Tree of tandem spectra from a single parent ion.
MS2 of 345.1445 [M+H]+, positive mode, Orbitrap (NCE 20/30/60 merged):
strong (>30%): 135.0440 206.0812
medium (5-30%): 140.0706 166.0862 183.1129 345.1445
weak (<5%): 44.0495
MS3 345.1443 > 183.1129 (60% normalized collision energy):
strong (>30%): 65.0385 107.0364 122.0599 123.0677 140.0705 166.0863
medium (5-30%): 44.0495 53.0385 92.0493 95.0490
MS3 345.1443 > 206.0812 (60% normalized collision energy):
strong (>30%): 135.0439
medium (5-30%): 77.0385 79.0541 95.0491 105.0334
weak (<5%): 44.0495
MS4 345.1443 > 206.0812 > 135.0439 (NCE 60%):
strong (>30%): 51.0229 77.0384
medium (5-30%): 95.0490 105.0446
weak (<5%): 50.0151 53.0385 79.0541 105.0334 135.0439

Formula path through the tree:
C18H21N2O5+ -(C9H6O3)-> C9H15N2O2+
C18H21N2O5+ -(C7H9NO2)-> C11H12NO3+ -(C3H5NO)-> C8H7O2+
1. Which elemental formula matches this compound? C18H20N2O5
2. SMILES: COc1cc(C)n(CCNC(=O)Cc2ccc3c(c2)OCO3)c(=O)c1
